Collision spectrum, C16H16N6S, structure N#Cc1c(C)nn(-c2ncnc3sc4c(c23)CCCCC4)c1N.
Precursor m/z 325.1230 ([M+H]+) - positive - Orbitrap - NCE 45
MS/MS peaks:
Strong [> 30 %]: [123.066 203.064 284.097 325.123]
Medium [5–30 %]: [176.053 186.037 269.061 308.097]
Weak [≤ 5 %]: [91.054 161.017 175.033 188.040 220.090 228.034 283.102]
